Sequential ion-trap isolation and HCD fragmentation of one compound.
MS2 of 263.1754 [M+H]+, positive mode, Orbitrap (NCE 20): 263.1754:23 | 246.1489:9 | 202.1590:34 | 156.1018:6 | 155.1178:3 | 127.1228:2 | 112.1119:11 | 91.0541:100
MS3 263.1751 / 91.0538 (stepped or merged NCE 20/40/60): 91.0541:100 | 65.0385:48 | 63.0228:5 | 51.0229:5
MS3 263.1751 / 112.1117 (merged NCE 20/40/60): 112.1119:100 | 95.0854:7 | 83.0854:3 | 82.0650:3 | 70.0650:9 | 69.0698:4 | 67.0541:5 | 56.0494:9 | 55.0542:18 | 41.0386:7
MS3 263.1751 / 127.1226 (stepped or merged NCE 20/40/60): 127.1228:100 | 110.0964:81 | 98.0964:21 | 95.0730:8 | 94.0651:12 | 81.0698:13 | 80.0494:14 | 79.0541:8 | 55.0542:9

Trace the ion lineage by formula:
C15H23N2O2+, minus C8H16N2O2 gives C7H7+
C15H23N2O2+, minus C8H9NO2 gives C7H14N+
C15H23N2O2+, minus C8H8O2 gives C7H15N2+
Formula	C15H22N2O2
Smiles	CC1(C)CC(N)CN(C(=O)OCc2ccccc2)C1
Name	Benzyl (S)-5-amino-3,3-dimethylpiperidine-1-carboxylate
